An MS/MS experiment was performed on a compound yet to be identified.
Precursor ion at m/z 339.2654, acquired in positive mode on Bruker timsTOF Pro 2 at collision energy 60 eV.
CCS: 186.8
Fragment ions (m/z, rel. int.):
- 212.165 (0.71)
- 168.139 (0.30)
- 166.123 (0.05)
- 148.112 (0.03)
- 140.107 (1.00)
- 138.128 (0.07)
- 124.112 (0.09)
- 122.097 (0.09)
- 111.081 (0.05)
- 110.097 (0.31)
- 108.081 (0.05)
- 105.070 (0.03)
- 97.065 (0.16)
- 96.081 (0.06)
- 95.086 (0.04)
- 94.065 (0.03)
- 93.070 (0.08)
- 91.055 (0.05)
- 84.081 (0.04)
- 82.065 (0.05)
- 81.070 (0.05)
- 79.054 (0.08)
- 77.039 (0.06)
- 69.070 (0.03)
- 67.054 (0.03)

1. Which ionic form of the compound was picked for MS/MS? [M+H]+
2. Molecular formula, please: C19H34N2O3
3. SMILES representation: CCOC1CC(O)C12CCN(C(C)C(=O)N1CCCCCC1)CC2
